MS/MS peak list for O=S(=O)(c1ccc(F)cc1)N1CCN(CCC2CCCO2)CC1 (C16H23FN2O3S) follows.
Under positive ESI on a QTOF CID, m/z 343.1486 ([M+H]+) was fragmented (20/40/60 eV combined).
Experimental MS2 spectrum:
[343.1491,100] = C16H24FN2O3S+
[259.0730,3]
[257.0760,46] = C11H14FN2O2S+
[99.0919,25] = C5H11N2+
[97.0763,18] = C5H9N2+
[85.0760,3] = C4H9N2+
[83.0606,3] = C4H7N2+
[70.0653,4] = C4H8N+
